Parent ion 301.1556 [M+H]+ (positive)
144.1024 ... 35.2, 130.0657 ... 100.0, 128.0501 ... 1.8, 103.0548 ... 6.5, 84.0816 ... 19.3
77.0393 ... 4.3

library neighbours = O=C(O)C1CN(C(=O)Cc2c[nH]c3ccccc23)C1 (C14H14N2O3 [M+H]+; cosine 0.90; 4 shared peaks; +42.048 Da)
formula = C17H20N2O3
fragments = 144.1024 C7H14NO2+; 130.0657 C9H8N+; 84.0816 C5H10N+; 77.0393 C6H5+
rdbe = 9
smiles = COC(=O)C(C)N(C(=O)Cc1c[nH]c2ccccc12)C1CC1
instrument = Bruker timsTOF Pro 2
collision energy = stepped 20/40/60 eV
ccs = 171.4
